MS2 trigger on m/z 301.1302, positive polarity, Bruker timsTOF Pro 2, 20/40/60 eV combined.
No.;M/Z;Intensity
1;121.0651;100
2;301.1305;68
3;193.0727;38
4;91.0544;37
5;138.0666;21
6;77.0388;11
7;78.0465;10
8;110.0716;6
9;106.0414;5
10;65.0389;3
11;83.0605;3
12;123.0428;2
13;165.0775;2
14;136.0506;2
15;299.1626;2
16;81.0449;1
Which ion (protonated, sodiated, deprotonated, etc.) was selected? [M+H]+. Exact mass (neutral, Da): 300.1222. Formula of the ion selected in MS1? C15H17N4O3+. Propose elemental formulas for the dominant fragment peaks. 193.0727 C8H9N4O2+; 121.0651 C8H9O+; 91.0544 C7H7+; 78.0465 C6H6+; 77.0388 C6H5+. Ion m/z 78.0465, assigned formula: C6H6+. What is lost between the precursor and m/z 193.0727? C7H8O. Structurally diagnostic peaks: 91.0544 = benzyl/tropylium; 77.0388 = phenyl. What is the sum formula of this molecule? C15H16N4O3. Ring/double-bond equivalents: 10. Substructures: methoxy, benzene ring, imidazole, pyrimidine. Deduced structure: COc1cccc(Cn2c(=O)c3c(ncn3C)n(C)c2=O)c1.
